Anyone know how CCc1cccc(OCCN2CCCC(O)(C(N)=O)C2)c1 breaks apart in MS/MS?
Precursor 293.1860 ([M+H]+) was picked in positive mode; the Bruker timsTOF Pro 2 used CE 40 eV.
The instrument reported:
SMALL PEAKS (≤ 5 %): 110.0596 [C6H8NO+], 149.0965 [C10H13O+], 70.0650 [C4H8N+] | MID-SIZE PEAKS (5–30 %): 98.0965 [C6H12N+], 110.0965 [C7H12N+], 171.1131 [C8H15N2O2+], 82.0652 [C5H8N+], 248.1653 [C15H22NO2+], 108.0811 [C7H10N+], 121.0651 [C8H9O+], 96.0809 [C6H10N+], 153.1025 [C8H13N2O+], 98.0602 [C5H8NO+], 258.1492 [C16H20NO2+], 99.0677 [C5H9NO+] | BIG PEAKS (> 30 %): 126.0917 [C7H12NO+]
CCS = 173.3
